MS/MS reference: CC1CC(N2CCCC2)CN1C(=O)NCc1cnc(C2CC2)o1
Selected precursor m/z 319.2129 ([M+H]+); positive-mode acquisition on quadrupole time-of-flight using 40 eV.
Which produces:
94.0660[13] <C6H8N+>; 96.0814[3] <C6H10N+>; 97.0405[3] <C4H5N2O+>; 113.1085[4] <C6H13N2+>; 122.0610[54] <C7H8NO+>; 139.0875[100] <C7H11N2O+>
CCS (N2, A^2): 173.8
